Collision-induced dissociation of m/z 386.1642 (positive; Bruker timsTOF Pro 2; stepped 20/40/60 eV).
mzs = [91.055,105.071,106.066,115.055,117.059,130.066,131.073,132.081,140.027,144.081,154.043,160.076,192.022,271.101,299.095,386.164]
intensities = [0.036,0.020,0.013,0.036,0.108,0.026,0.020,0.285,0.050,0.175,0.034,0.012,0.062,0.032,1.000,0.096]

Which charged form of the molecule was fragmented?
[M+H]+
What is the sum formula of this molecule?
C21H24ClN3O2
Can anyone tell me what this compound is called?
1-(3-chlorophenyl)-3-({2-[(morpholin-4-yl)methyl]phenyl}amino)pyrrolidin-2-one
Elucidated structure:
O=C1C(Nc2ccccc2CN2CCOCC2)CCN1c1cccc(Cl)c1
